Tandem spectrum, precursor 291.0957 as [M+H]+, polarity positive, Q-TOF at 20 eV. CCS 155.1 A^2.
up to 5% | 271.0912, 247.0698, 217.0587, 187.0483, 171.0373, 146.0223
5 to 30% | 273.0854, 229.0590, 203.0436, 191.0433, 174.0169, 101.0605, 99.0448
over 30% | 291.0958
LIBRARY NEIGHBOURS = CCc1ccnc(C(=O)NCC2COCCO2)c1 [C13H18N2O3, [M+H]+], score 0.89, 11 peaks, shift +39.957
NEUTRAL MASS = 290.0878
FORMULA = C12H13F3N2O3
PRECURSOR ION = C12H14F3N2O3+
FRAGMENTS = 229.0590 C10H8F3N2O+; 203.0436 C8H6F3N2O+; 191.0433 C7H6F3N2O+; 174.0169 C7H3F3NO+; 101.0605 C5H9O2+
SMILES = O=C(NCC1COCCO1)c1ncccc1C(F)(F)F
